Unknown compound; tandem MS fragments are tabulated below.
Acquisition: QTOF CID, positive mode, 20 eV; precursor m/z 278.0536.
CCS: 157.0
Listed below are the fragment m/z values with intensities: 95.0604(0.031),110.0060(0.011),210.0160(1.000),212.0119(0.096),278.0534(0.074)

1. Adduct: [M+H]+
2. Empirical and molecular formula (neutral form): C11H11N5S2
3. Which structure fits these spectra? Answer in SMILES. c1csc(-c2nnc(SCCn3cccn3)[nH]2)c1
